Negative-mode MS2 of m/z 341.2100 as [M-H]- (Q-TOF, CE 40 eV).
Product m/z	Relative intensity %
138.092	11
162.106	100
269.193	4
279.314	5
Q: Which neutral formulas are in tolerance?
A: C18H26N6O (+1.4 ppm), C16H31N4O2P (-3.5 ppm), C15H32F2N2O2S (+5.9 ppm); 27 CHNOPSFCl formulas within 10 ppm
Q: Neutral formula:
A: C18H26N6O
Q: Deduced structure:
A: Cc1n[nH]c(C2CN(C(=O)c3ccnn3CC(C)C)CC2C2CC2)n1
